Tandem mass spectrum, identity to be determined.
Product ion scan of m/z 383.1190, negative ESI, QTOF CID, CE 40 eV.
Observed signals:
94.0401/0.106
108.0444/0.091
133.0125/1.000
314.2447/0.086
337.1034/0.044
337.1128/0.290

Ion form [M+HCOO]-; neutral M computed as 383.1190 - 44.9982 = 338.1208.
Elemental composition C18H18N4OS (+2.0 ppm, RDBE 12), picked from 70 formulas within 10 ppm.
Observed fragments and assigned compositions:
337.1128 C18H17N4OS-, loss of formic acid from the adduct (CH2O2)
133.0125 C8H5S-, loss of C11H14N4O3
108.0444 C6H6NO-, loss of C13H13N3O2S
94.0401 C4H4N3-, loss of C15H15NO3S
Fragment-to-structure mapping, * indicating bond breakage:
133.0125 *c1cc2ccccc2s1
108.0444 *C(=O)N1CCC(*)CC1
94.0401 *Nc1cccnn1
Identity: N-[1-(1-benzothiophene-2-carbonyl)piperidin-4-yl]pyridazin-3-amine, C18H18N4OS, structure O=C(c1cc2ccccc2s1)N1CCC(Nc2cccnn2)CC1.
